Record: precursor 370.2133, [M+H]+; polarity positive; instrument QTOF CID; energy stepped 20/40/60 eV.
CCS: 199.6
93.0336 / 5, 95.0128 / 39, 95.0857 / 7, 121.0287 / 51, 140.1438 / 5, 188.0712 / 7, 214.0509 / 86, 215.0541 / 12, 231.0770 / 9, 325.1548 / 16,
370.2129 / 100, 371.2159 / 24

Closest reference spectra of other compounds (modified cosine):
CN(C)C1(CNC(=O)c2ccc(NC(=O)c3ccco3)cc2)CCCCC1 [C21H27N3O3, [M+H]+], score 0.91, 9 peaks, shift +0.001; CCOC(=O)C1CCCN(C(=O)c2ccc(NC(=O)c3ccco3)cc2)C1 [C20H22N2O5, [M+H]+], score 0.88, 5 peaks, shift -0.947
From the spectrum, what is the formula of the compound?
C21H27N3O3
Neutral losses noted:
C2H7N (dimethylamine or ethylamine) to 325.1548
Translate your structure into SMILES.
CN(C)CC1(CNC(=O)c2ccc(NC(=O)c3ccco3)cc2)CCCC1
